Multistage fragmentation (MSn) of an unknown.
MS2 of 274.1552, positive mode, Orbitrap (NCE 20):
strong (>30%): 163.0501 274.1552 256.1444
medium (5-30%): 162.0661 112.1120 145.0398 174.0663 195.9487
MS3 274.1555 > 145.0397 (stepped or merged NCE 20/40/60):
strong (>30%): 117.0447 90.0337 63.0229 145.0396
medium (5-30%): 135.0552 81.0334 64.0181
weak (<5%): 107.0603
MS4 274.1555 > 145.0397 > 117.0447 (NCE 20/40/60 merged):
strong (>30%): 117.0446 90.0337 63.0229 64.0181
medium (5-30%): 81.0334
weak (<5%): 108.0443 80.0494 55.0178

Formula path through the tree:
C15H20N3O2+ -(C7H15NO)-> C8H5N2O+ -(CO)-> C7H5N2+
- Precursor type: [M+H]+
- Molecular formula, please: C15H19N3O2
- Which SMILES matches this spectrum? O=C(NCC(O)C1CCCC1)c1cc2cccnc2[nH]1
